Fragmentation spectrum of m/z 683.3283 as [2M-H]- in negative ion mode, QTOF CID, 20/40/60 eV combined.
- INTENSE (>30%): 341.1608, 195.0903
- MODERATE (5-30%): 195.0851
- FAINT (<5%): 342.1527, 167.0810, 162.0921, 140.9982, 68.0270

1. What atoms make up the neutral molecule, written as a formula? C18H22N4O3
2. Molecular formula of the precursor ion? C36H43N8O6-
3. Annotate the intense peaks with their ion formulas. 341.1608 C18H21N4O3-, 195.0903 C8H11N4O2-, 68.0270 C2H2N3-
4. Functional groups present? carboxylic acid; amide; benzene ring
5. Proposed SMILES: CCc1cccc(CC(=O)NC2CC(C(=O)O)CC2n2ccnn2)c1
